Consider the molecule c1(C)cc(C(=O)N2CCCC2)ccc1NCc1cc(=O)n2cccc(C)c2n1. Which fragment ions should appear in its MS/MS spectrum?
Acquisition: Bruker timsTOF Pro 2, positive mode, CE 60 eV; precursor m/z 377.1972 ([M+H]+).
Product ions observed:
peakList = {
    92.051: 15,
    104.050: (4, "C7H6N+"),
    106.066: (17, "C7H8N+"),
    119.062: (15, "C7H7N2+"),
    134.061: (37, "C8H8NO+"),
    142.066: (4, "C10H8N+"),
    145.077: (100, "C9H9N2+"),
    173.072: (96, "C10H9N2O+"),
    233.107: 6,
    234.105: (14, "C15H12N3+"),
    235.111: 12,
    248.119: (5, "C16H14N3+"),
    249.127: 8,
    250.135: (14, "C16H16N3+"),
    259.111: 6,
    260.119: (8, "C17H14N3+")
}
Ion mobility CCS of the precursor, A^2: 197.6
